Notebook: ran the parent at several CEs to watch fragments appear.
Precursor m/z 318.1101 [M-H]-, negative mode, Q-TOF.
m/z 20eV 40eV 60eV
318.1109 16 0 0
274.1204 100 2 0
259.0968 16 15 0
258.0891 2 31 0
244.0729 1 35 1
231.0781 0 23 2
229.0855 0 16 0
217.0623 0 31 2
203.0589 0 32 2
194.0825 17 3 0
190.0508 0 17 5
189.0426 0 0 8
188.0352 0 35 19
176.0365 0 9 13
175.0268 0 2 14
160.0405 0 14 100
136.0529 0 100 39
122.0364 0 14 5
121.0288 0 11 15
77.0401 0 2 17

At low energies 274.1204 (C14H16N3O3-) dominates the spectrum; 160.0405 (C9H6NO2-) does so at high energies.
{"formula": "C15H17N3O5", "smiles": "n1(CC(=O)O)cc(NC(=O)c2cc(OC)c(C)c(OC)c2)cn1"}
